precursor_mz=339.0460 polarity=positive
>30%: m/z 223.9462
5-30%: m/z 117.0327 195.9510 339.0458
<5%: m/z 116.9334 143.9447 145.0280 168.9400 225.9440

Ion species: [M+H]+. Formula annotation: C13H15BrN4O2. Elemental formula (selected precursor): C13H16BrN4O2+. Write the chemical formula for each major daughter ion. 223.9462 C7H3BrN3O+, 195.9510 C6H3BrN3+. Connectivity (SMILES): CCOC1CCN(C(=O)c2cnn3cc(Br)cnc23)C1. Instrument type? Bruker timsTOF Pro 2. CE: 20/40/60 eV combined. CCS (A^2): 166.4.
